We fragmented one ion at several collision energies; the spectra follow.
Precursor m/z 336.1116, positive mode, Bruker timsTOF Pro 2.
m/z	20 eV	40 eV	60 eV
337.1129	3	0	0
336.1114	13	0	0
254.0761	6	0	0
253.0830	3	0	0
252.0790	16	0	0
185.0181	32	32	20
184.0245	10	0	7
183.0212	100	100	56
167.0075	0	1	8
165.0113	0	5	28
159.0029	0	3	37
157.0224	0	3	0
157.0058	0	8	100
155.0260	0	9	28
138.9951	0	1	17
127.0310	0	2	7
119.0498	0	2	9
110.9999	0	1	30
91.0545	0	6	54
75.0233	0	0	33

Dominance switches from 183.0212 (C9H8ClO2+) to 157.0058 (C7H6ClO2+) across the collision energy range.
{"adduct": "[M+H]+", "fragments": "252.0790 C13H15ClNO2+; 183.0212 C9H8ClO2+; 165.0113 C9H6ClO+; 157.0058 C7H6ClO2+; 155.0260 C8H8ClO+; 138.9951 C7H4ClO+; 110.9999 C6H4Cl+; 91.0545 C7H7+", "formula": "C16H18ClN3O3", "smiles": "Cc1nc(C2CCCN2Cc2cc(Cl)c3c(c2)OCCO3)no1"}
